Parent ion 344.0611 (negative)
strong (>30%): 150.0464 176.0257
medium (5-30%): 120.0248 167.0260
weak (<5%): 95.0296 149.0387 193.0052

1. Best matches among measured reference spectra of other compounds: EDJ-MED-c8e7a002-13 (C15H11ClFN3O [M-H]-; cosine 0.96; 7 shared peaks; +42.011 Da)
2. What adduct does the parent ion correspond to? [M-H]-
3. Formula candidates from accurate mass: C18H11N5OS (-0.2 ppm), C10H12F5N5OS (+0.3 ppm), C10H13ClFN9S (-1.0 ppm), C17H13ClFN3O2 (+1.0 ppm), C14H14ClF2N3O3 (-2.3 ppm); 44 CHNOPSFCl formulas within 5 ppm
4. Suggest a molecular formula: C17H13ClFN3O2
5. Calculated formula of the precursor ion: C17H12ClFN3O2-
6. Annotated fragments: 120.0248 C7H3FN-
7. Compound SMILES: O1CCC(C(=O)Nc2n[nH]c3ccc(F)cc23)c2cc(Cl)ccc21
8. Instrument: Orbitrap ID-X
9. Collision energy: NCE 60
